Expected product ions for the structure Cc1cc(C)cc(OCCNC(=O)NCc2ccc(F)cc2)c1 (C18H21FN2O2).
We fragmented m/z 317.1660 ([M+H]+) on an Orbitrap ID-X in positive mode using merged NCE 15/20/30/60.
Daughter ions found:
Ion m/z	rel_int (%)	annotation
44.049	44	C2H6N+
91.054	19	C7H7+
109.044	100	C7H6F+
121.064	35	C8H9O+
123.080	13	C8H11O+
166.123	99	C10H16NO+
195.093	70	C10H12FN2O+
317.166	20	C18H22FN2O2+
